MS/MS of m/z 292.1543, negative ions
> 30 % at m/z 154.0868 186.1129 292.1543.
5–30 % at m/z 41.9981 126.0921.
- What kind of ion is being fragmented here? [M-H]-
- Formula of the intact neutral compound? C16H23NO4
- Annotate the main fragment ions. 186.1129 C9H16NO3-; 154.0868 C8H12NO2-; 126.0921 C7H12NO-; 41.9981 CNO-
- Which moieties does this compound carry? ester, amide, phenol, methoxy, benzene ring
- Suggested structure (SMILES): CCCCCC(=O)NC(Cc1ccc(O)cc1)C(=O)OC
- Record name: Defensamide
- Which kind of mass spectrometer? Orbitrap ID-X
- Which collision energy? NCE 15/20/60 merged
